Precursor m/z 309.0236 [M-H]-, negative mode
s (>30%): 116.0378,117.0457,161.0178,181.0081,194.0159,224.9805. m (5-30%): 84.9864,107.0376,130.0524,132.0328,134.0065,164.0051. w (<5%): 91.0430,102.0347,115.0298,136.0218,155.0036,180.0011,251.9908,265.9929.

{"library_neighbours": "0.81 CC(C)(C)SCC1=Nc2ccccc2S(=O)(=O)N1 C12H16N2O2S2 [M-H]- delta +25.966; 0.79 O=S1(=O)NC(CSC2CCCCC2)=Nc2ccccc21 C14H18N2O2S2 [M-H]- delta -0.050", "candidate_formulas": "C10H10N6O2S2 (+0.7 ppm), C8H10F4O8 (-1.0 ppm), C8H15N4O3PS2 (-4.7 ppm), C15H13ClFO2P (-5.5 ppm), C13H14Cl2F2O2 (-9.7 ppm); 85 CHNOPSFCl formulas within 10 ppm", "formula": "C10H10N6O2S2", "groups": "sulfonamide; thioether; benzene ring", "smiles": "C1(CSc2nnnn2C)=Nc2ccccc2S(=O)(=O)N1", "name": "3-{[(1-methyl-1H-1,2,3,4-tetrazol-5-yl)sulfanyl]methyl}-2H-1lambda6,2,4-benzothiadiazine-1,1-dione", "instrument": "Bruker timsTOF Pro 2", "collision_energy": "40 eV", "ccs": "160.9"}
